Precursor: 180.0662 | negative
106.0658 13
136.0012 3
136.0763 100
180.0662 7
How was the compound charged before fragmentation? [M-H]-. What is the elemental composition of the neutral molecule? C9H11NO3. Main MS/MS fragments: 136.0763 C8H10NO-, 106.0658 C7H8N-. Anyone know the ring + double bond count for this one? 5. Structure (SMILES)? N#CC1(C(=O)O)CC12CCOCC2. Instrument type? Orbitrap ID-X. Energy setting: NCE 15.
